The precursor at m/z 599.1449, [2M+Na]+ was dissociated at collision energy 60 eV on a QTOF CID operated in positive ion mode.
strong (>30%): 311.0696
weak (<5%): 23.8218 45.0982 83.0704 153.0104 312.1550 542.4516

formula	C11H16N2O5S
smiles	CC1CCC(C(=O)O)CN1S(=O)(=O)Cc1ccon1
